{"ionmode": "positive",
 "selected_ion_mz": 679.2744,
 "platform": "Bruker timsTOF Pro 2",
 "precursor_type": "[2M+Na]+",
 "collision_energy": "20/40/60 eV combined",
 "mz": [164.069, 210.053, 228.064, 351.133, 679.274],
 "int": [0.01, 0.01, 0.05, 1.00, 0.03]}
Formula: C18H20N2O4
Precursor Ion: C36H40N4NaO8+
Fragments: 228.064 C11H11NNaO3+
Smiles: O=C(O)C1CC2CCC1N2C(=O)CN1C(=O)CCc2ccccc21
Name: 7-[2-(2-oxo-1,2,3,4-tetrahydroquinolin-1-yl)acetyl]-7-azabicyclo[2.2.1]heptane-2-carboxylic acid
